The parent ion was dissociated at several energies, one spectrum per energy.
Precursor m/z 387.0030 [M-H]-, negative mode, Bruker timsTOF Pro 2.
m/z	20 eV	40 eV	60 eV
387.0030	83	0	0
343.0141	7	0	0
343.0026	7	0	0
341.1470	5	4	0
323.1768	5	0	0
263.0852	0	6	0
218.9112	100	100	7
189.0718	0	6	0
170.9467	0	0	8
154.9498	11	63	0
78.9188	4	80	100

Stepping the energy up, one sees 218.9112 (C6H4BrO2S-) lose its lead to 78.9188 (Br-).
- MS2 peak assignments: 218.9112 C6H4BrO2S-; 154.9498 C6H4Br-; 78.9188 Br-
- Best-fit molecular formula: C14H17BrN2O4S
- Structure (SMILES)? c1(C(=O)O)ccc(S(=O)(=O)N2CCN(C3CC3)CC2)c(Br)c1
